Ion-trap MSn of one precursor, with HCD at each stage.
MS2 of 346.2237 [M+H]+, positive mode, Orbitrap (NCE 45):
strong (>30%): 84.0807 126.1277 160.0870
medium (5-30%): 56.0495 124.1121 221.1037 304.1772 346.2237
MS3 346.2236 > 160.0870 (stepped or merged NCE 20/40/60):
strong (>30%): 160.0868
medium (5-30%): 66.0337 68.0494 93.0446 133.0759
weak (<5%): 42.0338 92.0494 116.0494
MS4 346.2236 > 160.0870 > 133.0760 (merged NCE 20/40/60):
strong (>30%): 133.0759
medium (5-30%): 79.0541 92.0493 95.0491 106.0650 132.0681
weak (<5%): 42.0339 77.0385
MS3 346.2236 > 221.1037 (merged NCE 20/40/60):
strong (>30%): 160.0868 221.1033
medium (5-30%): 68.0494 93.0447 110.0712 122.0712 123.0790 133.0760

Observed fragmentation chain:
C18H28N5O2+ -(C9H18N2O2)-> C9H10N3+ -(CHN)-> C8H9N2+
C18H28N5O2+ -(C8H15N)-> C10H13N4O2+
What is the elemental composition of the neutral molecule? C18H27N5O2. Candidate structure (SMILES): Cc1cc(N2CC3OC(=O)N(C4CCN(C(C)C)CC4)C3C2)ncn1.
